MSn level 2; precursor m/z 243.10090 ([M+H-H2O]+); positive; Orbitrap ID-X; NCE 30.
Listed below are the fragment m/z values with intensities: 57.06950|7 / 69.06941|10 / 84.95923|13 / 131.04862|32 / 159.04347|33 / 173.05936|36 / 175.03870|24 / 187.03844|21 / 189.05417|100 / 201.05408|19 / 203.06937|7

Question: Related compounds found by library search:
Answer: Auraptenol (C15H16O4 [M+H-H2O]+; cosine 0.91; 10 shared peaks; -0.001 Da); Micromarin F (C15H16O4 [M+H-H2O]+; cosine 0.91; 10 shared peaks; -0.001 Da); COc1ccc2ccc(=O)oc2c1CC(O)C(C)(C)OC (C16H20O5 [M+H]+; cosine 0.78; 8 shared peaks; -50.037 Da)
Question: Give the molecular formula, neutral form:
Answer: C15H16O4
Question: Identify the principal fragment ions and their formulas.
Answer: 189.05417 C11H9O3+; 175.03870 C10H7O3+; 173.05936 C11H9O2+; 159.04347 C10H7O2+; 131.04862 C9H7O+
Question: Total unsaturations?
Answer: 8
Question: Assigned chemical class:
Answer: Coumarins and derivatives
Question: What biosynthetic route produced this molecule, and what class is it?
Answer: Shikimates and Phenylpropanoids; Coumarins
Question: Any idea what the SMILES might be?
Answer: O=c1ccc2ccc(OC)c(CC3OC3(C)C)c2o1
Question: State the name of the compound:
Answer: Meranzin
Question: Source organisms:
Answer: Murraya gleniei, Murraya paniculata and others
